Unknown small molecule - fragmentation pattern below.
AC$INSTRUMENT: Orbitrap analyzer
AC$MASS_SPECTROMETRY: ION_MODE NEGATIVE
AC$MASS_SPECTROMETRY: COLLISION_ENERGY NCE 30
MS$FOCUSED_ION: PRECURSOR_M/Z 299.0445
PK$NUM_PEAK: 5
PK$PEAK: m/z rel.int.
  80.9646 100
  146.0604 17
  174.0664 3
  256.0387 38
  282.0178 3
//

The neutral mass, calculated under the [M-H]- assumption, is 299.0445 + 1.0073 = 300.0518 Da.
We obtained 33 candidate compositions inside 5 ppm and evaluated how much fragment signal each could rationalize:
C9H16O9S +0.9 ppm, 62%
C12H9N6O2P -2.3 ppm, 38%
C9H15F2N2O3PS +2.9 ppm, 72%
C10H12N4O5S -3.5 ppm, 100%
C8H11F3N4O3S +4.6 ppm, 72%
Checked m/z 174.0664 again - fits C9H8N3O- under C10H12N4O5S, nothing fits under C8H11F3N4O3S.
Taking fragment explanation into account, C10H12N4O5S ranks highest (-3.5 ppm; RDBE 7).
Fragment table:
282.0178 C10H8N3O5S-, loss of ammonia (H3N)
256.0387 C9H10N3O4S-, loss of isocyanic acid (CHNO)
174.0664 C9H8N3O-, loss of CH3NO4S
146.0604 C9H8NO-, loss of CH3N3O4S
80.9646 HO3S-, loss of C10H10N4O2
Putative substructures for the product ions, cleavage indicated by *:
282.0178 *C(=O)N=Nc1cc2c(cc1O)N(C)C(S(=O)(=O)O)C2
256.0387 *N=Nc1cc2c(cc1O)N(C)C(S(=O)(=O)O)C2
174.0664 *N=Nc1cc2c(cc1O)N(C)C(*)C2
146.0604 *c1cc2c(cc1O)N(C)C(*)C2
Assigned: Carbazochrome sulfonic acid / C10H12N4O5S / CN1c2cc(O)c(N=NC(N)=O)cc2CC1S(=O)(=O)O
